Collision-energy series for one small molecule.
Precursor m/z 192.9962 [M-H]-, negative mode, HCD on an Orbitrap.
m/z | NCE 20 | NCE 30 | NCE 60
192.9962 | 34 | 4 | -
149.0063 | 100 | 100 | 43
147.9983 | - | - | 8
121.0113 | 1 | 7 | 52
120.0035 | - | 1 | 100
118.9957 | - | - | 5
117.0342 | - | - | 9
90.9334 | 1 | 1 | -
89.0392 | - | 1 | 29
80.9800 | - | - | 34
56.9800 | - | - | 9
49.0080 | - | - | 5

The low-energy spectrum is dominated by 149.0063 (C8H5OS-), the high-energy spectrum by 120.0035 (C7H4S-).
fragments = 149.0063 C8H5OS-, 121.0113 C7H5S-, 120.0035 C7H4S-
formula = C9H6O3S
smiles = O=C(O)c1cc(O)c2ccsc2c1
